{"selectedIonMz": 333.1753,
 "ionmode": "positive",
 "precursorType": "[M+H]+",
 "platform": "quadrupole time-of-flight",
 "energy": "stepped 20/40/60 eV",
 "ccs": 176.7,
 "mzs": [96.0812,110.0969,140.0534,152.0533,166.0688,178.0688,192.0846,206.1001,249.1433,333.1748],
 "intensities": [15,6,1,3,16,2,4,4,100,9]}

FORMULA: C17H24N4OS
SMILES: Cc1nnc(C(C)N2CCCC(c3nc4c(s3)CCCC4)C2)o1
